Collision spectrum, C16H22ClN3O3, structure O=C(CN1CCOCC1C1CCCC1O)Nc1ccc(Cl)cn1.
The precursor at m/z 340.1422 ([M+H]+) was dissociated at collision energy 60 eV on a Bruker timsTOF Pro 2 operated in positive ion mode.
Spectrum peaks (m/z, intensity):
70.065 | 3
86.060 | 3
91.055 | 3
98.060 | 29
100.076 | 100
111.995 | 33
114.011 | 6
129.022 | 12
141.022 | 75
155.002 | 8
166.124 | 4
169.017 | 38
Ion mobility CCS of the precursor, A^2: 180.9
